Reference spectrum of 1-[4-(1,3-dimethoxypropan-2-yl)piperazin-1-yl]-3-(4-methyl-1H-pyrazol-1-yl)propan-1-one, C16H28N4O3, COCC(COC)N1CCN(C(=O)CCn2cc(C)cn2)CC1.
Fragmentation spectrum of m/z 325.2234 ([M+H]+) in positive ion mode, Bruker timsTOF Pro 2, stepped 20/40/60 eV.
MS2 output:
dominant at m/z 83.0611; 137.0720; 153.1033; 243.1709; 325.2236.
intermediate at m/z 98.0606; 99.0926; 124.0766; 211.1453.
minor at m/z 82.0656; 157.1346; 189.1604; 200.1290; 293.1980.
Ion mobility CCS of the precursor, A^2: 176.2
